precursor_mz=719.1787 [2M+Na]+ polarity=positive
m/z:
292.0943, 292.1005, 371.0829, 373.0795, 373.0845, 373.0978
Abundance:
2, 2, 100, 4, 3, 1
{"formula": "C17H17FN2O3S", "smiles": "CS(=O)(=O)Nc1ccc(F)cc1C(=O)N1CCc2ccccc2C1", "instrument": "Bruker timsTOF Pro 2", "collision_energy": "20/40/60 eV combined", "ccs": "254.2"}
